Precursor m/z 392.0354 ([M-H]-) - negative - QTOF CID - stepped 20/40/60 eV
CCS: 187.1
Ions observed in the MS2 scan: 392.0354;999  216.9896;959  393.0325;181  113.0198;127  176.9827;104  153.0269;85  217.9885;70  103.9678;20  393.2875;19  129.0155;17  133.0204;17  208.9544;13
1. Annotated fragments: 176.9827 C6H3F2O2S-
2. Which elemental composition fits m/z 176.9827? C6H3F2O2S-
3. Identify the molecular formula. C17H13F2N3O2S2
4. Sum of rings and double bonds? 12
5. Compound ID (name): 3,4-difluoro-N-[5-(1-phenylcyclopropyl)-1,3,4-thiadiazol-2-yl]benzene-1-sulfonamide
6. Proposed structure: O=S(=O)(Nc1nnc(C2(c3ccccc3)CC2)s1)c1ccc(F)c(F)c1
